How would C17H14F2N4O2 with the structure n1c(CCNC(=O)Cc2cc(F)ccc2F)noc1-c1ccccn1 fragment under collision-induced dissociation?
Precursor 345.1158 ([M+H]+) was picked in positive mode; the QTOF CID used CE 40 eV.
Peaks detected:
| m/z | rel. int. | ion |
|---|---|---|
| 78.0341 | 100 | C5H4N+ |
| 105.0450 | 14 |  |
| 106.0291 | 81 |  |
| 120.0559 | 11 | C6H6N3+ |
| 123.0557 | 12 |  |
| 127.0357 | 51 | C7H5F2+ |
| 138.0663 | 15 | C6H8N3O+ |
| 150.0665 | 17 |  |
| 162.0666 | 49 | C8H8N3O+ |
| 173.0826 | 67 | C9H9N4+ |
| 174.0666 | 68 | C9H8N3O+ |
| 191.0933 | 90 |  |
